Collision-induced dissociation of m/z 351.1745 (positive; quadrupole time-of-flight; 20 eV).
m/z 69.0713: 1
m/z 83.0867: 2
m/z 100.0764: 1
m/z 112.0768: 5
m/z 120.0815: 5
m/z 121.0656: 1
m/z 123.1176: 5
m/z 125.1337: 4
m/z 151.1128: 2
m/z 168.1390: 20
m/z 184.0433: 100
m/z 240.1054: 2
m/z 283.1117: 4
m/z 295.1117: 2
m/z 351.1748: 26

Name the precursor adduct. [M+H]+
So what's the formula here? C18H26N2O3S
What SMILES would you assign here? CC(C)=CC1C(C(=O)NC(C)c2ccc(S(N)(=O)=O)cc2)C1(C)C
